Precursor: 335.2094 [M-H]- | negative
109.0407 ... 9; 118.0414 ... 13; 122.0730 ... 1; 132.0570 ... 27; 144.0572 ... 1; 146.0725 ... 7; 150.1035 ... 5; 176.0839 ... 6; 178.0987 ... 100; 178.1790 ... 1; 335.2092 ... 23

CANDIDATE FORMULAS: C17H28N4O3 (+1.6 ppm), C15H30F2N4S (+2.2 ppm), C14H32N4O3S (-8.4 ppm); 19 CHNOPSFCl formulas within 10 ppm
FORMULA: C17H28N4O3
SMILES: C(COCC)(NC(=O)Nc1cccnc1N1CCOCC1)C(C)C
INSTRUMENT: Bruker timsTOF Pro 2
COLLISION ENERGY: 20 eV
CCS: 186.1
